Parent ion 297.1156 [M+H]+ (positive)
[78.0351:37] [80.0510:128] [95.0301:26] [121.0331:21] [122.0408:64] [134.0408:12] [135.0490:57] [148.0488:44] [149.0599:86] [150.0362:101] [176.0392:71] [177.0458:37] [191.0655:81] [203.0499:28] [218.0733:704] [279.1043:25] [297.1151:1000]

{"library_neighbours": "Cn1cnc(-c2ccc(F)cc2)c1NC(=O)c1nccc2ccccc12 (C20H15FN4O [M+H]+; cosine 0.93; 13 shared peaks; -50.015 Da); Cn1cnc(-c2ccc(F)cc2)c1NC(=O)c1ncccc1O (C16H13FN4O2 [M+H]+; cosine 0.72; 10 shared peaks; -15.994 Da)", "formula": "C16H13FN4O", "precursor_ion": "C16H14FN4O+", "smiles": "Cn1cnc(-c2ccc(F)cc2)c1NC(=O)c1ccccn1", "instrument": "Bruker timsTOF Pro 2", "collision_energy": "20/40/60 eV combined", "ccs": "169.2"}
